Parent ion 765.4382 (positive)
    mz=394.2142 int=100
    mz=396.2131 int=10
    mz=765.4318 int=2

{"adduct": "[2M+Na]+", "formula": "C18H33N3O3S", "instrument": "Bruker timsTOF Pro 2", "collision_energy": "20 eV", "ccs": "272.7"}
